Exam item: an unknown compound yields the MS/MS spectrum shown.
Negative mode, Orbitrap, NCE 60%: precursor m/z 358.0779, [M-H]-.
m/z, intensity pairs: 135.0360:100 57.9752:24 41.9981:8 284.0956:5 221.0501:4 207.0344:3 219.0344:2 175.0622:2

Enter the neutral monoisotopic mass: 359.0852
Write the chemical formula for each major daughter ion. 221.0501 C9H9N4OS-, 207.0344 C8H7N4OS-, 57.9752 CNS-, 41.9981 CNO-
Which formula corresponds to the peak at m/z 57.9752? CNS-
Which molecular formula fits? C16H14FN5O2S
Molecular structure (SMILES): Cc1nc2nc(SCC(=O)Nc3ccc(F)cc3)[nH]c(=O)c2nc1C
